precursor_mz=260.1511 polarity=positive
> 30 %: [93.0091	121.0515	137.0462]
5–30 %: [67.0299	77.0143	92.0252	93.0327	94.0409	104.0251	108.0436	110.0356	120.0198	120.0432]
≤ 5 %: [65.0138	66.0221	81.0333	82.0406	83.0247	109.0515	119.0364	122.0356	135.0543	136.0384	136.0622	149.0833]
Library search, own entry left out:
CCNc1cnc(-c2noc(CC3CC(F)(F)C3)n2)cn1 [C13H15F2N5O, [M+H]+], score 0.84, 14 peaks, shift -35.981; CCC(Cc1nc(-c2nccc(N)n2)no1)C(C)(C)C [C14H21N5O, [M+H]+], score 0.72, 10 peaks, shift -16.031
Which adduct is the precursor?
[M+H]+
Give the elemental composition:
C13H17N5O
Annotated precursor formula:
C13H18N5O+
SMILES:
CCNc1cnc(-c2noc(CC3(C)CC3)n2)cn1
Instrument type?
Bruker timsTOF Pro 2
CE:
60 eV
CCS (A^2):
172.1
